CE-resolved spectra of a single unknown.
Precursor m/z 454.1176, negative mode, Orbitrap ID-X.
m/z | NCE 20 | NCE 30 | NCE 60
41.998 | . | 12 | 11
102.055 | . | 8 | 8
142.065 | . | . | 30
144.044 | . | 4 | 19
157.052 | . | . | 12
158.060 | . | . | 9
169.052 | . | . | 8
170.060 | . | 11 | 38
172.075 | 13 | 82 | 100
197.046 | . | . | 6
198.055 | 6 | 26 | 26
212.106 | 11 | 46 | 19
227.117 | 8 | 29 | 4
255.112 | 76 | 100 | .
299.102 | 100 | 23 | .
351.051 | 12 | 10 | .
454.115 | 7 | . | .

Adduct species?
[M-H]-
Suggest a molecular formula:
C23H22ClN3O5
Output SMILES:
CCC(NC(=O)C(Cc1cc(=O)[nH]c2ccccc12)NC(=O)c1ccc(Cl)cc1)C(=O)O
